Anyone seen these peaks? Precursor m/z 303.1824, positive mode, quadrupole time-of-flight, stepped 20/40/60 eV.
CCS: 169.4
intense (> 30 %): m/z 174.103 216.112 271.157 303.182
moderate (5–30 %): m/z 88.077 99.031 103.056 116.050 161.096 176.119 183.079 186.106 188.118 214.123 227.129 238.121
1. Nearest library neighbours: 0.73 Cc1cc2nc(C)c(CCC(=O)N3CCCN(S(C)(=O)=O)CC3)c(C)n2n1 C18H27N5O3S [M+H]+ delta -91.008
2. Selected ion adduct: [M+H-CH3OH]+
3. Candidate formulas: C10H26N10OS (+0.5 ppm), C17H26N4O3 (+2.5 ppm), C12H24F2N8O (-8.3 ppm), C22H26N2O (-9.5 ppm); 20 CHNOPSFCl formulas within 10 ppm
4. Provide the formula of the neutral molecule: C17H26N4O3
5. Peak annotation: 271.157 C15H19N4O+, 227.129 C13H15N4+, 216.112 C12H14N3O+, 174.103 C10H12N3+, 88.077 C4H10NO+
6. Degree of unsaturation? 7
7. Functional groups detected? amide, methoxy, pyrazole, pyrimidine
8. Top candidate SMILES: COC(OC)C(C)NC(=O)CCc1c(C)nc2cc(C)nn2c1C
